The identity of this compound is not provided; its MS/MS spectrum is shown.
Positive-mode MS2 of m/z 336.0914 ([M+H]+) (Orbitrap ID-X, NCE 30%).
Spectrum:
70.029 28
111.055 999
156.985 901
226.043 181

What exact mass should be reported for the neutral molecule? 335.0837
Parent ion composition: C16H16ClFN3O2+
Formula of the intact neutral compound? C16H15ClFN3O2
Compound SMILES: Cc1nccc(OC2CCN(C(=O)c3c(F)cccc3Cl)C2)n1
